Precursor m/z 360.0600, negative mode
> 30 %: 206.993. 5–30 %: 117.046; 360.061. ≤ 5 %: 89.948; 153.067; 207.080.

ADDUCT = [M-H]-
CANDIDATE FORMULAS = C15H15N5O2S2 (+1.6 ppm), C11H12F5N3O5 (-6.7 ppm), C25H9F2N (-8.4 ppm); 125 CHNOPSFCl formulas within 10 ppm
FORMULA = C15H15N5O2S2
RDBE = 11
SMILES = Cn1c(CSc2nnc(Nc3ccccc3)s2)cc(=O)n(C)c1=O
INSTRUMENT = Bruker timsTOF Pro 2
COLLISION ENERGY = 20 eV
CCS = 188.4
